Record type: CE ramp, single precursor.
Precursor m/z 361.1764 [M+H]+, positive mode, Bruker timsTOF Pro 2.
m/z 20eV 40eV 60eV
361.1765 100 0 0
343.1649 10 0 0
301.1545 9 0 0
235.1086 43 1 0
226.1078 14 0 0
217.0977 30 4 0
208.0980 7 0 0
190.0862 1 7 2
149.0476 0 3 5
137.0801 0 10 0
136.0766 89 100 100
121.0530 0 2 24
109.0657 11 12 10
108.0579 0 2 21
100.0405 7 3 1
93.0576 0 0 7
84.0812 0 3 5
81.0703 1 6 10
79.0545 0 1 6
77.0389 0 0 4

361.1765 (C19H25N2O5+) rules the low-energy spectrum, and 136.0766 (C8H10NO+) rules the high-energy one.
{"fragments": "235.1086 C12H15N2O3+; 226.1078 C11H16NO4+; 217.0977 C12H13N2O2+; 136.0766 C8H10NO+; 121.0530 C7H7NO+; 109.0657 C7H9O+; 108.0579 C7H8O+; 81.0703 C6H9+", "formula": "C19H24N2O5", "smiles": "COc1ccc(N2CC(C(=O)NC3(CC(=O)O)CCCC3)CC2=O)cc1"}
